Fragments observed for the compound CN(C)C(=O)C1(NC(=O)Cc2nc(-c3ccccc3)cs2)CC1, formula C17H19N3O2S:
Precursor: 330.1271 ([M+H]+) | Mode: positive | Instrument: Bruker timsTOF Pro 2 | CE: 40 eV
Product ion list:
**large (>30%)** 174.037, 202.032
**medium (5-30%)** 134.019, 204.028, 257.074
**small (<5%)** 147.027
CCS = 174.4
